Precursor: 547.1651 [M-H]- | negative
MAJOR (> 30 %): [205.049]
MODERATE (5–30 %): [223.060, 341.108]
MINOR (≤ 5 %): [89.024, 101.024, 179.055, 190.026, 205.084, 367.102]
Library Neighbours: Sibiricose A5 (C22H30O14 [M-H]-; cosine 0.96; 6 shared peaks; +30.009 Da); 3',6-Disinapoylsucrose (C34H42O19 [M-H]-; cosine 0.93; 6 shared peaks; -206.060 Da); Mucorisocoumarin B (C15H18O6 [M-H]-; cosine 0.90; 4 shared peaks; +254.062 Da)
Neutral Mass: 548.1741
Formula: C23H32O15
Smiles: COc1cc(C=CC(=O)OC2C(O)C(CO)OC2(CO)OC2OC(CO)C(O)C(O)C2O)cc(OC)c1O
Name: Sibiricose A6
Instrument: Orbitrap ID-X
Collision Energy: NCE 30%
